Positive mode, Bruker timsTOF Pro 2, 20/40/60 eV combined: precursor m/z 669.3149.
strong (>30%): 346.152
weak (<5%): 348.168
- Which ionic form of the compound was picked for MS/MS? [2M+Na]+
- Calculate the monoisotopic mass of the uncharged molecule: 323.1634
- Candidate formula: C19H21N3O2
